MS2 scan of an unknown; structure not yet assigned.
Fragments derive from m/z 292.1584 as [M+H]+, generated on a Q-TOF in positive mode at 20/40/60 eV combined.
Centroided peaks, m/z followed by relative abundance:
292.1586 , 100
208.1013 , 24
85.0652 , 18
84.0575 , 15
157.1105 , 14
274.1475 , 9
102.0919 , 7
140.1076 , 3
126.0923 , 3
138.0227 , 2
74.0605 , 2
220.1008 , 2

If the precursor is [M+H]+, then M = 292.1584 - 1.0073 = 291.1511 Da.
10 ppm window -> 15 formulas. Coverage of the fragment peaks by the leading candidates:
C11H19F2N5O2 +1.5 ppm, 89%
C13H25NO4S +2.4 ppm, 100%
C14H18FN5O +5.4 ppm, 86%
The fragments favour C13H25NO4S (+2.4 ppm; RDBE 2).
Peak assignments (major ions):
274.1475 C13H24NO3S+, loss of water (H2O)
208.1013 C8H18NO3S+, loss of C5H8O
157.1105 C8H15NO2+, loss of C5H11O2S
140.1076 C8H14NO+, loss of C5H12O3S
102.0919 C5H12NO+, loss of C8H14O3S
85.0652 C5H9O+, loss of C8H17NO3S
84.0575 C5H8O+, loss of C8H18NO3S
In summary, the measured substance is CC(C(=O)NCC1CCCO1)S(=O)(=O)CC(C)(C)C, of composition C13H25NO4S.
Other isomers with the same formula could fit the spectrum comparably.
